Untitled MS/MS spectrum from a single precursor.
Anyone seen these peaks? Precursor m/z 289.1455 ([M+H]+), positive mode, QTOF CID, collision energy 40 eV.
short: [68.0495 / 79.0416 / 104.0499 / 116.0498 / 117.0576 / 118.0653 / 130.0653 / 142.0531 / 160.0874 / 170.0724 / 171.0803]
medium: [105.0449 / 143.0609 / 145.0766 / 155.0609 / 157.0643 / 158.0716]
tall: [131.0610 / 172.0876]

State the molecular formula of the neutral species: C18H16N4
Candidate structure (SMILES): N(Cc1cn(C)nc1-c1cccnc1)c1cccc(C#C)c1
